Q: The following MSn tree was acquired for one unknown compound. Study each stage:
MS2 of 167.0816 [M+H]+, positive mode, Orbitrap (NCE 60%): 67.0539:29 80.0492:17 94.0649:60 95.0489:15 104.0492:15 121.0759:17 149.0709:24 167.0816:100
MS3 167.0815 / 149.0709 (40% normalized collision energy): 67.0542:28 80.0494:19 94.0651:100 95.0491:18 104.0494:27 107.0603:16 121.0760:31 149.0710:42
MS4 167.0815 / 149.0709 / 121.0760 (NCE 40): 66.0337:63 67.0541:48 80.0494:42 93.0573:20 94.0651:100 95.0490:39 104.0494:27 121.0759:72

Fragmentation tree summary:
C8H11N2O2+, minus H2O gives C8H9N2O+, minus CO gives C7H9N2+
From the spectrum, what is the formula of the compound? C8H10N2O2
Structure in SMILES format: O=C(O)c1ncn2c1CCCC2
So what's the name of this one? 5H,6H,7H,8H-imidazo[1,5-a]pyridine-1-carboxylic acid
